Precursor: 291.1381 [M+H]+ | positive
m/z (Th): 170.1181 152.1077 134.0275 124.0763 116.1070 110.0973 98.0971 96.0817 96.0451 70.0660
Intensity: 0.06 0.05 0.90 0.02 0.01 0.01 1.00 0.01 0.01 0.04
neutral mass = 290.1300
formula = C12H22N2O4S
smiles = O=C(CCN1CCCS1(=O)=O)N1CCCC(C)(O)C1
name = 2-[3-(3-hydroxy-3-methylpiperidin-1-yl)-3-oxopropyl]-1lambda6,2-thiazolidine-1,1-dione
instrument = Bruker timsTOF Pro 2
collision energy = 40 eV
